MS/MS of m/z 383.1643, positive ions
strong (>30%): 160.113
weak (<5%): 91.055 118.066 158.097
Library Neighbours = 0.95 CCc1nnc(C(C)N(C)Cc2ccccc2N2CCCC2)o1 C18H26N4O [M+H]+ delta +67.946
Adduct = [M+H]+
Neutral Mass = 382.1560
Formula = C21H23ClN4O
Fragments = 160.113 C11H14N+; 118.066 C8H8N+
Smiles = CN(Cc1nnc(-c2ccccc2Cl)o1)Cc1ccccc1N1CCCC1
Name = {[5-(2-chlorophenyl)-1,3,4-oxadiazol-2-yl]methyl}(methyl){[2-(pyrrolidin-1-yl)phenyl]methyl}amine
Instrument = Bruker timsTOF Pro 2
Collision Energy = 40 eV
Ccs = 190.8
